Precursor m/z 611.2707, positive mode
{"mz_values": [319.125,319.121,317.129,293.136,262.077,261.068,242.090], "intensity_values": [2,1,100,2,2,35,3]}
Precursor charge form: [2M+Na]+
Assigned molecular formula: C15H22N2O2S
Peak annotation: 317.129 C15H22N2NaO2S+
Anyone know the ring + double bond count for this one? 6
Instrument: Bruker timsTOF Pro 2
Energy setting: 40 eV
Collision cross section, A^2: 255.0
